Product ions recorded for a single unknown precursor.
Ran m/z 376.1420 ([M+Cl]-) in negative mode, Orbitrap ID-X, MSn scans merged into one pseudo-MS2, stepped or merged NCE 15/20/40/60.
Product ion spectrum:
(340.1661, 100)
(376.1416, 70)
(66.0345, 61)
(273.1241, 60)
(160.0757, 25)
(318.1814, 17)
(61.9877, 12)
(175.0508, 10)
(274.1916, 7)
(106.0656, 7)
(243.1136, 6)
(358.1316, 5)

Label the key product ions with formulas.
340.1661 C19H22N3O3-, 273.1241 C15H17N2O3-, 175.0508 C9H7N2O2-, 160.0757 C10H10NO-, 66.0345 C4H4N-
What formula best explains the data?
C19H23N3O3
Number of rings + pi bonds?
10
What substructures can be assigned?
amide, benzene ring
Which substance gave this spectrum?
N-methyl-3-({[4-(1H-pyrrol-1-yl)tetrahydro-2H-pyran-4-yl]acetyl}amino)benzamide
Structure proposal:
CNC(=O)c1cccc(NC(=O)CC2(n3cccc3)CCOCC2)c1
